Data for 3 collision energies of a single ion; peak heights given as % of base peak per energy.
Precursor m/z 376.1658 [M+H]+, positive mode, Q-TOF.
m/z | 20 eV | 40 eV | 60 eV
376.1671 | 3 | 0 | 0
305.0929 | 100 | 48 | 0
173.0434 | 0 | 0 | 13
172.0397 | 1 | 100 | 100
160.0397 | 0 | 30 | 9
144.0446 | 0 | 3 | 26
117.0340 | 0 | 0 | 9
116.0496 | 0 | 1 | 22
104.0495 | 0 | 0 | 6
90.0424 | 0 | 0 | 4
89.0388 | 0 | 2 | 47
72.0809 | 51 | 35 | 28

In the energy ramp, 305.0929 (C18H13N2O3+) starts as the base peak and 172.0397 (C10H6NO2+) ends as it.
Question: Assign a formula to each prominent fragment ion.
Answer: 305.0929 C18H13N2O3+; 172.0397 C10H6NO2+; 160.0397 C9H6NO2+; 144.0446 C9H6NO+; 116.0496 C8H6N+; 89.0388 C7H5+; 72.0809 C4H10N+
Question: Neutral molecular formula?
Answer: C22H21N3O3
Question: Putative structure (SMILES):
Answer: Cc1cccc(NC(=O)c2ccc(-c3cnco3)cc2)c1C(=O)N1CCCC1
